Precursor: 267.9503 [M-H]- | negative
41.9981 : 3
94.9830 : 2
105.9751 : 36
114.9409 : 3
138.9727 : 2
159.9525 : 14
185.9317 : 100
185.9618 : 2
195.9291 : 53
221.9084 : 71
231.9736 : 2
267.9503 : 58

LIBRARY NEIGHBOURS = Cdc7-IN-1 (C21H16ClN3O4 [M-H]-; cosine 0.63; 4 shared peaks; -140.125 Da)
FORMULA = C7H8ClNO4S2
FRAGMENTS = 221.9084 C5HClNO3S2-; 195.9291 C4H3ClNO2S2-; 185.9317 C5NO3S2-
SMILES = CCOC(=O)NS(=O)(=O)c1ccc(Cl)s1
INSTRUMENT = Orbitrap ID-X
COLLISION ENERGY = NCE 30
